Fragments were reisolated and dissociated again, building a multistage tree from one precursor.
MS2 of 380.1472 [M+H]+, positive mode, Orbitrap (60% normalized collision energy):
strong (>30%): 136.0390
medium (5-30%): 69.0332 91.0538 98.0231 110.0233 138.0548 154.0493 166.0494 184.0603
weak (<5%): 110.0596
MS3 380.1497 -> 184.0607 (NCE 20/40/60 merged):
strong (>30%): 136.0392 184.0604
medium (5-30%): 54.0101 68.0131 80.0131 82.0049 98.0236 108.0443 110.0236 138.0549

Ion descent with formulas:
C22H22NO5+ -(C14H12O)-> C8H10NO4+
formula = C22H21NO5
smiles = O=C1C2C3c4ccccc4C(c4ccccc43)C2C(=O)N1C(CO)(CO)CO
